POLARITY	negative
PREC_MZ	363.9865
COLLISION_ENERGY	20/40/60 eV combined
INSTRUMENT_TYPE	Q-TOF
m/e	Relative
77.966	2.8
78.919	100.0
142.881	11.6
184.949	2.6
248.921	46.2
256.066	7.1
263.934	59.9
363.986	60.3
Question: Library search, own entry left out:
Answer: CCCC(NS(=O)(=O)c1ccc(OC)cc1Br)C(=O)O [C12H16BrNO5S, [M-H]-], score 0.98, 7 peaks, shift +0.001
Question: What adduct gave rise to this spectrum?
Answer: [M-H]-
Question: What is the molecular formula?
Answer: C12H16BrNO5S
Question: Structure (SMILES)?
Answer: COc1ccc(S(=O)(=O)NC(C(=O)O)C(C)C)c(Br)c1
